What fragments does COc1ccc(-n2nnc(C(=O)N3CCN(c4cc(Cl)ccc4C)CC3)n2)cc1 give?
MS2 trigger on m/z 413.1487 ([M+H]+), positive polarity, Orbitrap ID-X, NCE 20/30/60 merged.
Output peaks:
LARGE at m/z 122.0597 123.0675 207.0683 [C11H12ClN2+] 237.0789 [C12H14ClN2O+] 262.0742.
MEDIUM at m/z 108.0441 234.0793 413.1495 [C20H22ClN6O2+].
